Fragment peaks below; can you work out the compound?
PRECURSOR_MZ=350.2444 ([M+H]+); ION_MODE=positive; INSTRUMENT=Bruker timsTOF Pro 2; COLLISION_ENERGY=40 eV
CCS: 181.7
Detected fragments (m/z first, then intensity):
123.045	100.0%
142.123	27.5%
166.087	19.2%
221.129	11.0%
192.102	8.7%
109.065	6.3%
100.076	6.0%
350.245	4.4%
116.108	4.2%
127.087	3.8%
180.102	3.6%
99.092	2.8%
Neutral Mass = 349.2365
Precursor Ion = C19H32N3O3+
Fragments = 221.129 C12H17N2O2+, 192.102 C11H14NO2+, 166.087 C9H12NO2+, 142.123 C8H16NO+, 123.045 C7H7O2+, 116.108 C6H14NO+, 109.065 C7H9O+, 100.076 C5H10NO+
Diagnostic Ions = 100.076 = methylene-morpholinium
Formula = C19H31N3O3
Rdbe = 6
Groups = amide; tertiary amine; piperazine; morpholine; furan
Smiles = Cc1cc(C)c(C(=O)N2CCN(CC3CN(C(C)C)CCO3)CC2)o1
